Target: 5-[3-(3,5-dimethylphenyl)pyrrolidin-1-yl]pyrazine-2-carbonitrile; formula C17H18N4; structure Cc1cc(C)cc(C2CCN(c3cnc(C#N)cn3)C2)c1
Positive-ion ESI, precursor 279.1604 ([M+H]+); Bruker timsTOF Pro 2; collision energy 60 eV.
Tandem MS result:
77.0141,961 [C4HN2+]; 79.0298,338 [C4H3N2+]; 91.0546,335 [C7H7+]; 104.0248,782 [C5H2N3+]; 106.0404,999 [C5H4N3+]; 128.0623,421 [C10H8+]; 129.0702,801 [C10H9+]; 133.0513,523 [C6H5N4+]
